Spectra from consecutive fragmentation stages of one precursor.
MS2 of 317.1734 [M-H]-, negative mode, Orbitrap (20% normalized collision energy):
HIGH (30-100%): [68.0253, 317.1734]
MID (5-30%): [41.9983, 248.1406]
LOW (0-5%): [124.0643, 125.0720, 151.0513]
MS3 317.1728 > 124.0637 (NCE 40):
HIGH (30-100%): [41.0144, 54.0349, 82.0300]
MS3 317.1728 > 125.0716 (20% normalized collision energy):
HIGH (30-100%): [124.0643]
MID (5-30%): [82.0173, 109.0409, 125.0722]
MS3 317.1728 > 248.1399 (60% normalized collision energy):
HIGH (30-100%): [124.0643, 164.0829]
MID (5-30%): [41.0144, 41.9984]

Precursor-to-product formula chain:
C15H21N6O2- -(C9H12N4O)-> C6H9N2O-
C15H21N6O2- -(C2H3N3)-> C13H18N3O2-
Predicted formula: C15H22N6O2
Please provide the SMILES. CC(C)c1cc(NC(=O)N2CCC(Cn3ccnn3)CC2)no1
